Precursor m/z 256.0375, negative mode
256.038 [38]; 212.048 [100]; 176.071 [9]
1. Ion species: [M-H]-
2. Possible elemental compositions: C9H8FN3O5 (-0.1 ppm), C11H12ClNO4 (-2.8 ppm), C12H7N3O4 (+4.4 ppm); 12 CHNOPSFCl formulas within 5 ppm
3. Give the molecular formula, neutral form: C11H12ClNO4
4. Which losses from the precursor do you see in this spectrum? CO2 (carbon dioxide) to 212.048
5. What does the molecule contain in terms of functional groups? carboxylic acid, amide, methoxy, benzene ring, aryl chloride
6. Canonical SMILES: COC(C)C(=O)Nc1ccc(Cl)c(C(=O)O)c1
7. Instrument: Orbitrap ID-X
8. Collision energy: NCE 15
